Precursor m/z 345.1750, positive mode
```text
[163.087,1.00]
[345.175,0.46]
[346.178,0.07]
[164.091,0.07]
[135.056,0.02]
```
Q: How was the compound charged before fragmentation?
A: [M+H]+
Q: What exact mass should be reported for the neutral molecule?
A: 344.1671
Q: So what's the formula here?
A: C18H24N4OS
Q: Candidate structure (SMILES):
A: Cc1cnc(C2CCN(C(=O)c3nn(C)c4c3CCCC4)CC2)s1
Q: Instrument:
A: Bruker timsTOF Pro 2
Q: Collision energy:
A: stepped 20/40/60 eV
Q: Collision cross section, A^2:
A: 182.3
